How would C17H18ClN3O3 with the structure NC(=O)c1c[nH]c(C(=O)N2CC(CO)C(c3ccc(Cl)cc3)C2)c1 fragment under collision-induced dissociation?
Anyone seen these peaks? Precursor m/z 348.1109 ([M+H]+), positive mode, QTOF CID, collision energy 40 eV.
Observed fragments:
94.029 236 C5H4NO+
120.009 203 C6H2NO2+
125.016 482 C7H6Cl+
130.077 153 C10H10+
137.035 999 C6H5N2O2+
141.071 134 C11H9+
142.078 367 C11H10+
151.032 372 C9H8Cl+
165.047 342 C10H10Cl+
177.047 157 C11H10Cl+
194.074 323 C11H13ClN+
212.084 759 C11H15ClNO+
Ion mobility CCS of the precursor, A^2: 190.4
